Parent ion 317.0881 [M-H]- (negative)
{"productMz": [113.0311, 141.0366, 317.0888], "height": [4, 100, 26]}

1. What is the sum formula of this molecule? C15H15FN4OS
2. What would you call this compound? 3-({[5-(4-fluorophenyl)-1,3-oxazol-2-yl]methyl}sulfanyl)-5-propyl-4H-1,2,4-triazole
3. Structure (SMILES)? CCCc1nnc(SCc2ncc(-c3ccc(F)cc3)o2)[nH]1
4. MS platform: Bruker timsTOF Pro 2
5. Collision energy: 20 eV
6. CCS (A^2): 172.1
